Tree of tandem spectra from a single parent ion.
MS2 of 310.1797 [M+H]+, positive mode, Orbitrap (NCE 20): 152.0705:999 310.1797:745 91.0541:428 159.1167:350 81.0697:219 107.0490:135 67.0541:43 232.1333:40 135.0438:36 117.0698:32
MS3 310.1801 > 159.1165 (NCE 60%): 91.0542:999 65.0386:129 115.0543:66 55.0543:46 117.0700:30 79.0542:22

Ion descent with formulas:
C20H24NO2+ -(C8H9NO2)-> C12H15+
Formula: C20H23NO2
Smiles: O=C(COc1ccccc1)NCC1(c2ccccc2)CCCC1
